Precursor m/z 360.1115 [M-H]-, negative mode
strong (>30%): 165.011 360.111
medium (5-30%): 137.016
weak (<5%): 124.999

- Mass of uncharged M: 361.1193
- Assigned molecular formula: C18H20ClN3O3
- Please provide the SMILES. COCCn1nc(C)c(NC(=O)c2oc3c(Cl)cccc3c2C)c1C
- Instrument: Bruker timsTOF Pro 2
- Energy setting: stepped 20/40 eV
- CCS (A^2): 193.3
